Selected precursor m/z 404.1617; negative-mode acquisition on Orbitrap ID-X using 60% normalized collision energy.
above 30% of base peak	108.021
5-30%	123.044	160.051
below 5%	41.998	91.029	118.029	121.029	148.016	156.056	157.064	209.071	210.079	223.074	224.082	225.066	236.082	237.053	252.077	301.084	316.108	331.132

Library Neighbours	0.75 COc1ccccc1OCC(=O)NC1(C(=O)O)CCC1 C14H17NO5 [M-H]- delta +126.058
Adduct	[M-H]-
Formula	C23H23N3O4
Groups	amide, methoxy, nitrile, benzene ring
Smiles	COc1ccc(OCC(=O)Nc2c(C#N)c(C)c(C)n2-c2ccc(OC)cc2)cc1
